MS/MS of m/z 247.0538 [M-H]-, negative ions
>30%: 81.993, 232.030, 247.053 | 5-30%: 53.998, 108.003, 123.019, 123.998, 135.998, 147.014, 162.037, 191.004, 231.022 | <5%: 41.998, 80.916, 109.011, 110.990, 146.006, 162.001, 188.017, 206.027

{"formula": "C12H12N2O2S", "fragments": "232.030 C11H8N2O2S-; 123.019 C5H3N2O2-; 108.003 C6H4S-", "name": "Enoximone", "smiles": "CSc1ccc(C(=O)c2[nH]c(=O)[nH]c2C)cc1", "instrument": "Orbitrap ID-X", "collision_energy": "merged NCE 20/30/60"}
